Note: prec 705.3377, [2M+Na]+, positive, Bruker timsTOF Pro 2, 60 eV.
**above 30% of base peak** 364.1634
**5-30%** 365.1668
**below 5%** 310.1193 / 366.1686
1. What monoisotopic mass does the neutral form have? 341.1739
2. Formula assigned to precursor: C38H46N6NaO6+
3. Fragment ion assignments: 364.1634 C19H23N3NaO3+
4. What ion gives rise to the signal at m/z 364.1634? C19H23N3NaO3+
5. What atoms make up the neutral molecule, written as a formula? C19H23N3O3
6. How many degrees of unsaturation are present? 10
7. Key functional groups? amide; benzene ring
8. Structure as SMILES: O=C(Cc1noc(-c2ccc(OCC3CC3)cc2)n1)NC1CCCC1
